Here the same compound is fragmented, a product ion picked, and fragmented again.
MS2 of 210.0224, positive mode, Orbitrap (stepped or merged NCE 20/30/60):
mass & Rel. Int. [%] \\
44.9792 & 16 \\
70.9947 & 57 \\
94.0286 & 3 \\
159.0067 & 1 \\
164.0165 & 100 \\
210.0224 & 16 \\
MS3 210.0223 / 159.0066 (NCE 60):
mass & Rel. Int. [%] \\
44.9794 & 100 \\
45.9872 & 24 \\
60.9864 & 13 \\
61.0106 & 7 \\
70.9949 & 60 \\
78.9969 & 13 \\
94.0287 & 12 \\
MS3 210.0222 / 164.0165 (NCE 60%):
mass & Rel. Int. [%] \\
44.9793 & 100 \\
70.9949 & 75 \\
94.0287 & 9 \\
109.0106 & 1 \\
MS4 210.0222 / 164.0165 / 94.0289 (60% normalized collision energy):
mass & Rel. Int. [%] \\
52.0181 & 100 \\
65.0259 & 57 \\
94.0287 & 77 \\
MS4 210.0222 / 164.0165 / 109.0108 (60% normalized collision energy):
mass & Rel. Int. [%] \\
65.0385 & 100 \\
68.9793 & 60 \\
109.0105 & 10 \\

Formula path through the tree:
C9H8NO3S+, minus H5NS gives C9H3O3+
C9H8NO3S+, minus CH2O2 gives C8H6NOS+, minus C2HNO gives C6H5S+
- Precursor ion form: [M+H]+
- Best-fit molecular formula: C9H7NO3S
- Structure, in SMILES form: O=C(O)Cc1csc(-c2ccco2)n1
